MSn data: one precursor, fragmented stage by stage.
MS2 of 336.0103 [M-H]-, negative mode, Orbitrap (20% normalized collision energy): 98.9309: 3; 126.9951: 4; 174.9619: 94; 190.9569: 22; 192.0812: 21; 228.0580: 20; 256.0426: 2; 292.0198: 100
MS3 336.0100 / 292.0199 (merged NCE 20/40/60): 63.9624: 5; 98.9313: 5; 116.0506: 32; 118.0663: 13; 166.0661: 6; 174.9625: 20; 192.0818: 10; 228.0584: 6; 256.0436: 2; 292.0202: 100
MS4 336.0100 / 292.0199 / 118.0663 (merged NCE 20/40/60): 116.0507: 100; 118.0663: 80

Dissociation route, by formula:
C15H11ClNO4S-, minus CO2 gives C14H11ClNO2S-, minus C6H3ClO2S gives C8H8N-
Based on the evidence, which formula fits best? C15H12ClNO4S
Enter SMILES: c1ccc(Cl)c(S(=O)(=O)N2CCc3cccc(C(=O)O)c32)c1
